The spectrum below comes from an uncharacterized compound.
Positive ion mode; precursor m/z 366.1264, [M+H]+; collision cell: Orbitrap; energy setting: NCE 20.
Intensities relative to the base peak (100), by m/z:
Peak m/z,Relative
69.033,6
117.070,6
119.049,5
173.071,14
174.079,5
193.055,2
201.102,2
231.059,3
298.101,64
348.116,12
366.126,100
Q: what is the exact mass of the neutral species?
365.1198
State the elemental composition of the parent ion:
C20H20N3O2S+
Which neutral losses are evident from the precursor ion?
H2O (water) to 348.116
From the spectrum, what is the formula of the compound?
C20H19N3O2S
Output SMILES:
Cc1ccccc1-c1nnc(CSc2ccc(NC(=O)C3CC3)cc2)o1
Proper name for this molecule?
N-[4-({[5-(2-METHYLPHENYL)-1,3,4-OXADIAZOL-2-YL]METHYL}SULFANYL)PHENYL]CYCLOPROPANECARBOXAMIDE
